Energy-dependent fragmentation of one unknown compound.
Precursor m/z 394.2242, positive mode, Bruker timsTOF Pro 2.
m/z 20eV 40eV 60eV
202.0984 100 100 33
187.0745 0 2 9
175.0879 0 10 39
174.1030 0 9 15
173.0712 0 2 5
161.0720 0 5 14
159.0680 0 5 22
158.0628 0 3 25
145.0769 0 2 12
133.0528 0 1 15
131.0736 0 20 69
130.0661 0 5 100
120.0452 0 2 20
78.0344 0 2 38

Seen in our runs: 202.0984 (C11H12N3O+) tops the low-energy scan, 130.0661 (C9H8N+) tops the high-energy scan.
Precursor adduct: [M+H]+. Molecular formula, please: C22H27N5O2. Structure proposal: COc1cccc(N2CCN(Cc3c(C)nn(C)c3Oc3cccnc3)CC2)c1.
